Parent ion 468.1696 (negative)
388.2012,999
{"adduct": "[M+Cl]-", "neutral_mass": "433.2002", "formula": "C25H27N3O4", "fragments": "388.2012 C24H26N3O2-", "class": "Camptothecins", "name": "Belotecan", "smiles": "CCC1(O)C(=O)OCc2c1cc1n(c2=O)Cc2c-1nc1ccccc1c2CCNC(C)C", "instrument": "Orbitrap ID-X", "collision_energy": "NCE 20"}
